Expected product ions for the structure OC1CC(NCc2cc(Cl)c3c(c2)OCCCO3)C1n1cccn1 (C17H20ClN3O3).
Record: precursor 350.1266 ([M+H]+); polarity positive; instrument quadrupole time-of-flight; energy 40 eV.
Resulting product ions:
|| m/z || rel. int. % || assignment ||
|| 197.0370 || 100 || C10H10ClO2+ ||
|| 169.0058 || 74 || C8H6ClO2+ ||
|| 133.0658 || 12 || C9H9O+ ||
|| 157.0057 || 11 || C7H6ClO2+ ||
|| 105.0706 || 11 || C8H9+ ||
|| 115.0551 || 7 || C9H7+ ||
|| 141.0110 || 6 || C7H6ClO+ ||
|| 194.0981 || 4 ||  ||
|| 151.0309 || 4 || C9H8Cl+ ||
|| 162.0675 || 3 ||  ||
|| 77.0391 || 2 || C6H5+ ||
